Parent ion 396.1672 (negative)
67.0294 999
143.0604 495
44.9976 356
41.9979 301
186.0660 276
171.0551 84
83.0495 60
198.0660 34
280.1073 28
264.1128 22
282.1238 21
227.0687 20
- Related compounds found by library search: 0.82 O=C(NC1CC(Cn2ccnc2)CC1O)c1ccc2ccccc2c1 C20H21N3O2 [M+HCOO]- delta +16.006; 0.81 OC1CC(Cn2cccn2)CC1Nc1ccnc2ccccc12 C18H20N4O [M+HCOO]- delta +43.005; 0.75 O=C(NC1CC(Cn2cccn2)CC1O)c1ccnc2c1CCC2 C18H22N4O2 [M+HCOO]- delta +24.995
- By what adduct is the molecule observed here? [M+HCOO]-
- What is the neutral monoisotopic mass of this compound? 351.1695
- Molecular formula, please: C19H21N5O2
- Annotated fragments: 41.9979 CNO-
- Functional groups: amide, alcohol, benzene ring, pyrazole
- Compound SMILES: O=C(NC1CC(Cn2cccn2)CC1O)c1cccc(-c2ccn[nH]2)c1
- Name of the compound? rac-N-[(1R,2R)-2-hydroxy-4-[(1H-pyrazol-1-yl)methyl]cyclopentyl]-3-(1H-pyrazol-3-yl)benzamide
- Which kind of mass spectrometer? Orbitrap ID-X
- CE: 60% (normalized)
